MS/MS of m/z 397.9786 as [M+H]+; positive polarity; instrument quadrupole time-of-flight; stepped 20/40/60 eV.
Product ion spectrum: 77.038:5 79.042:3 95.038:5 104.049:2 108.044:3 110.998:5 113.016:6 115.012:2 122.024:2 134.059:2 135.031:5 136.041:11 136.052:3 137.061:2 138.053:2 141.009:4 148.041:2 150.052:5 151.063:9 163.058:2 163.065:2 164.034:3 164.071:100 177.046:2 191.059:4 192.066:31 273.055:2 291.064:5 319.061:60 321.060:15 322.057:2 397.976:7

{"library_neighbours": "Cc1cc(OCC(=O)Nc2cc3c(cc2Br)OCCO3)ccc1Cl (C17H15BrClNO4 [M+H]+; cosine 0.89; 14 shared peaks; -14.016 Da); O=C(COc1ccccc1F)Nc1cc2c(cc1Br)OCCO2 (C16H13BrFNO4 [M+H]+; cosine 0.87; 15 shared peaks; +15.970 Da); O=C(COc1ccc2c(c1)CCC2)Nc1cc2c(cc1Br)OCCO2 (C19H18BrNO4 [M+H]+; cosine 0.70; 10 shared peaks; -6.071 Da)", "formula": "C16H13BrClNO4", "fragments": "319.061 C16H14ClNO4+, 192.066 C10H10NO3+, 164.071 C9H10NO2+", "neutral_losses": "Br (a bromine radical) to 319.061", "name": "N-(7-bromo-2,3-dihydro-1,4-benzodioxin-6-yl)-2-(4-chlorophenoxy)acetamide", "smiles": "O=C(COc1ccc(Cl)cc1)Nc1cc2c(cc1Br)OCCO2"}
